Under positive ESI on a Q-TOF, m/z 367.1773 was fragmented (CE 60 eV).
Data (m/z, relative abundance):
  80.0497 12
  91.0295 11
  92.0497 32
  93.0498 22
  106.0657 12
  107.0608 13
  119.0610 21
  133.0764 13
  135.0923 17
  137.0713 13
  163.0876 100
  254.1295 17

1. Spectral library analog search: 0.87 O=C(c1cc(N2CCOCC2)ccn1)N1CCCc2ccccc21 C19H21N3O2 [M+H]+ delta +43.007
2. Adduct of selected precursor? [M+H]+
3. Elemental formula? C20H22N4O3
4. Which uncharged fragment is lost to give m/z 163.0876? C11H12N2O2
5. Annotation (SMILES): c1(C(=O)NC2CC2)cccc(NC(=O)c2cc(N3CCOCC3)ccn2)c1
